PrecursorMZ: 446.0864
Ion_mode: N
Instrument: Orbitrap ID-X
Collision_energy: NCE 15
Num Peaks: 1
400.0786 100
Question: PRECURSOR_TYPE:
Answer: [M+HCOO]-
Question: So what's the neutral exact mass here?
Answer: 401.0877
Question: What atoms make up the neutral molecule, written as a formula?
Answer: C19H17ClFN5S
Question: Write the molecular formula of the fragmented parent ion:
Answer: C20H18ClFN5O2S-
Question: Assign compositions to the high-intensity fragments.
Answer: 400.0786 C19H16ClFN5S-
Question: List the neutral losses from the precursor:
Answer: CH2O2 (formic acid from the adduct) to 400.0786
Question: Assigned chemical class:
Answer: Piperidines / Benzylpiperidines
Question: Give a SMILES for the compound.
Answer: N#Cc1cc(CN2CCC(Nc3ncnc4sc(Cl)cc34)CC2)ccc1F
